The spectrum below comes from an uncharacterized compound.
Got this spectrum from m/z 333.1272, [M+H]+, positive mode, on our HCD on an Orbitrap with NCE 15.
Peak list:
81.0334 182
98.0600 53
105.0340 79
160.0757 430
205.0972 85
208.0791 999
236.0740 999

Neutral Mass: 332.1195
Precursor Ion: C17H21N2O3S+
Fragments: 236.0740 C12H14NO2S+; 208.0791 C11H14NOS+; 205.0972 C11H13N2O2+; 160.0757 C10H10NO+; 81.0334 C5H5O+
Diagnostic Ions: 105.0340 = benzoyl
Formula: C17H20N2O3S
Smiles: CSCCC(NC(=O)c1ccccc1)C(=O)NCc1ccco1
